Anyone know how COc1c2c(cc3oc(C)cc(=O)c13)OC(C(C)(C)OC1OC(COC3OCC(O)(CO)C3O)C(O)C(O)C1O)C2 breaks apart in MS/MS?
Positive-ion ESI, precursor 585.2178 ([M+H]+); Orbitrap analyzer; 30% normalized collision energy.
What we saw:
- Moderate (5-30%): 273.1124 [C16H17O4+]
- Intense (30-100%): 453.1754 [C22H29O10+],291.1230 [C16H19O5+]
